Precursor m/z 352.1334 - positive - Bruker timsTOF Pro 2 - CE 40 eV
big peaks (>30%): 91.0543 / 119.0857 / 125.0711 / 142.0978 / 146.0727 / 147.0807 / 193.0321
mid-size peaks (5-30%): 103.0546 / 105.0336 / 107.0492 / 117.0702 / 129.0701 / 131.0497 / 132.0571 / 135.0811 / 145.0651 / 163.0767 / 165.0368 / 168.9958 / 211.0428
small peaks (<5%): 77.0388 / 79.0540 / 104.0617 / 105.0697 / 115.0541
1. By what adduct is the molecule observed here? [M+H]+
2. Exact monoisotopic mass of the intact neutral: 351.1253
3. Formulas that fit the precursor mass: C16H21N3O4S (+2.4 ppm), C13H25ClF3NO2S (+4.2 ppm), C10H22N7O3PS (+5.3 ppm); 76 CHNOPSFCl formulas within 10 ppm
4. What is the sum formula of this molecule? C16H21N3O4S
5. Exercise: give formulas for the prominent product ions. 142.0978 C6H12N3O+; 119.0857 C9H11+; 91.0543 C7H7+
6. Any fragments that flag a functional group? 91.0543 = benzyl/tropylium
7. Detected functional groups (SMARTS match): sulfonamide; benzene ring
8. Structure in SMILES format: CC(C)Cc1nnc(NS(=O)(=O)c2cccc3c2OC(C)(C)C3)o1
